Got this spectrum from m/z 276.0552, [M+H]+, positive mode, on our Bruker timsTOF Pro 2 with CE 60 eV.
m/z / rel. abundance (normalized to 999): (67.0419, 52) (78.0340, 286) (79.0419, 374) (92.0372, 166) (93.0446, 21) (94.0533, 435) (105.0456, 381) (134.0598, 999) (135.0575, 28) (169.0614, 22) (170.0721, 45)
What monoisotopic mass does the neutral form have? 275.0477. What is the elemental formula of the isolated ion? C11H10N5O2S+. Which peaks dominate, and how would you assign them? 79.0419 C5H5N+, 78.0340 C5H4N+. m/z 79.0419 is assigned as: C5H5N+. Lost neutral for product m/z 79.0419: C6H5N4O2S. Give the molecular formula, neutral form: C11H9N5O2S. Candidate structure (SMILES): O=S(=O)(Nc1nc2ccccn2n1)c1cccnc1.
